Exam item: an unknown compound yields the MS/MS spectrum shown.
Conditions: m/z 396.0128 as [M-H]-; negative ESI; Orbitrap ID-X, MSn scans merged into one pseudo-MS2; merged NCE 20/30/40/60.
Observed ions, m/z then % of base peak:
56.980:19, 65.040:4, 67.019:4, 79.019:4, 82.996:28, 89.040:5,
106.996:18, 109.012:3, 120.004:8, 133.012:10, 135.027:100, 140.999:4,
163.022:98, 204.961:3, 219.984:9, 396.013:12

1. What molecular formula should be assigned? C17H16ClNO4S2
2. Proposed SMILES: COc1ccc(S(=O)(=O)NCC(c2ccco2)c2cccs2)cc1Cl
